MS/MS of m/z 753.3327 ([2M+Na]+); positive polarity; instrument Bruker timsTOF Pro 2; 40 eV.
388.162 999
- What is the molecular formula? C19H22F3N3O
- Formula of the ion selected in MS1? C38H44F6N6NaO2+
- Which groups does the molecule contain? amide; benzene ring; pyrazole; trifluoromethyl
- Molecular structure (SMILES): CN(C(=O)Cn1ccc(C(F)(F)F)n1)C1CCC(c2ccccc2)CC1
